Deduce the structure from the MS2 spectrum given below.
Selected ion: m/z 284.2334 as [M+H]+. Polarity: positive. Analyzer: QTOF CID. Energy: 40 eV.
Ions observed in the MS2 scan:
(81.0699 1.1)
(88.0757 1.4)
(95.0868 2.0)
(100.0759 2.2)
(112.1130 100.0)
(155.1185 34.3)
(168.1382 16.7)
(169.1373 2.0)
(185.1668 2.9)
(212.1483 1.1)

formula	C15H29N3O2
smiles	CCC(=O)N1CCCC(C(C)NC(=O)NC(C)(C)C)C1
